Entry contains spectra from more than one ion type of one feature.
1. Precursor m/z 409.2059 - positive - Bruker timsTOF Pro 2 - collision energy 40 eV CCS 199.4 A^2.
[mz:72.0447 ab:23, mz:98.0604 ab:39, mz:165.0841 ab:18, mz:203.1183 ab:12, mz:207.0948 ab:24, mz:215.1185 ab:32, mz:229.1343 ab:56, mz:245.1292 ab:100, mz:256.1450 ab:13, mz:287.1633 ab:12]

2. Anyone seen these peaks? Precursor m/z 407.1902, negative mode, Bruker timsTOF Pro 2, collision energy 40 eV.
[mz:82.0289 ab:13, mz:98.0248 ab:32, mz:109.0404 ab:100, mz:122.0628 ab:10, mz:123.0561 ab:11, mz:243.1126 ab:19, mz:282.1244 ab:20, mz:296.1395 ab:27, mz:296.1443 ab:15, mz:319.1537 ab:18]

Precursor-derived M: 408.1986 from 409.2059 as [M+H]+, 408.1975 from 407.1902 as [M-H]-.
Formula: C20H26F2N4O3
Fragments: from the [M+H]+ precursor, 207.0948 C8H13F2N2O2+; 203.1183 C12H15N2O+; 165.0841 C6H11F2N2O+; 98.0604 C5H8NO+; 72.0447 C3H6NO+
Smiles: C1OCCN(CC(=O)NCC(F)F)C1c1c(C)nn(-c2cccc(OC)c2)c1C
